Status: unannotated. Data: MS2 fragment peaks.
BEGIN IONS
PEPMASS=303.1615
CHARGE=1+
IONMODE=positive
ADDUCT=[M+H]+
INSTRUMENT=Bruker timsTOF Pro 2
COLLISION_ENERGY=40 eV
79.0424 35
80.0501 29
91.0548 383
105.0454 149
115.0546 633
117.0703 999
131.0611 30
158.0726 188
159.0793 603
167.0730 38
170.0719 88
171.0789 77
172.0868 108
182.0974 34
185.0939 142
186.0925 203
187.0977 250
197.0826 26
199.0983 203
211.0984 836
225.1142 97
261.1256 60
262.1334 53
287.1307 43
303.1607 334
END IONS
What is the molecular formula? C19H18N4
Identify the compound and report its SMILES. Cc1cc(NC2CC2c2ccccc2)nc(-c2ccncc2)n1
